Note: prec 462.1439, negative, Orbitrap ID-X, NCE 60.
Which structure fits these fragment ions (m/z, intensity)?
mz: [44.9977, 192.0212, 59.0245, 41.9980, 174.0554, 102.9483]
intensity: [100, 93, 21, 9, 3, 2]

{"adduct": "[M+HCOO]-", "formula": "C21H24ClN3O4", "smiles": "COc1ccc(CCNC(=O)NC2CC(=O)N(c3ccc(Cl)cc3)C2)cc1OC"}
